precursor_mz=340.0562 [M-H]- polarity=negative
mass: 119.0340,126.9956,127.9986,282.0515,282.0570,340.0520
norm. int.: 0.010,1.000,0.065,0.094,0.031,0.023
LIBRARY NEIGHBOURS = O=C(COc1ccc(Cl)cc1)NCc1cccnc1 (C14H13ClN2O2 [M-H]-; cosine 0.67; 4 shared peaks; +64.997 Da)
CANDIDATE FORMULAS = C9H14ClF2N7OS (-0.7 ppm), C16H14ClF2NO3 (+1.3 ppm), C14H13F2N3O3S (-3.2 ppm), C15H11F4N3S (+7.3 ppm); 100 CHNOPSFCl formulas within 10 ppm
FORMULA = C16H14ClF2NO3
FRAGMENTS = 126.9956 C6H4ClO-
GROUPS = amide, benzene ring, aryl chloride
SMILES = O(CC(=O)NCc1ccc(OC(F)F)cc1)c1ccccc1Cl
INSTRUMENT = Bruker timsTOF Pro 2
COLLISION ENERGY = 20 eV
CCS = 177.3
